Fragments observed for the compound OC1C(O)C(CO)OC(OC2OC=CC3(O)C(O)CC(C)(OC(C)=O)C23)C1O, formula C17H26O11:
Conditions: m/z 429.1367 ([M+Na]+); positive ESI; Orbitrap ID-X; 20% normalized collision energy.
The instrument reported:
> 30 % | 351.1048 [C15H20NaO8+] / 369.1158 [C15H22NaO9+] / 429.1374 [C17H26NaO11+]
5–30 % | 203.0514
